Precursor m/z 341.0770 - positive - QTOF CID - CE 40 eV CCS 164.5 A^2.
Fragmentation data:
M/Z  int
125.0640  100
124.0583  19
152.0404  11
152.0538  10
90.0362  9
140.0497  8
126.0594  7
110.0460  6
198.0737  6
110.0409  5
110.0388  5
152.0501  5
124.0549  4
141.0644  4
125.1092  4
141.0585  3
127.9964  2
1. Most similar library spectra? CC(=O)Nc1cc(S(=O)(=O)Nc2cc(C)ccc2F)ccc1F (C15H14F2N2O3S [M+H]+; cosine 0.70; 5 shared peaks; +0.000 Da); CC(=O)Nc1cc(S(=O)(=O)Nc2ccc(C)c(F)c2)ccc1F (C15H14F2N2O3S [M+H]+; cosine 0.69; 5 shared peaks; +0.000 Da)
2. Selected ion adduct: [M+H]+
3. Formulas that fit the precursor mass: C15H14F2N2O3S (+1.2 ppm), C12H12F4N2O5 (+4.4 ppm), C21H12N2OS (+7.9 ppm), C8H19F2N2O6PS (+8.2 ppm); 115 CHNOPSFCl formulas within 10 ppm
4. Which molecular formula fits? C15H14F2N2O3S
5. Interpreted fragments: 152.0501 C8H7FNO+; 124.0549 C7H7FN+; 110.0388 C6H5FN+
6. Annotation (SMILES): CC(=O)Nc1cc(S(=O)(=O)Nc2cc(F)ccc2C)ccc1F
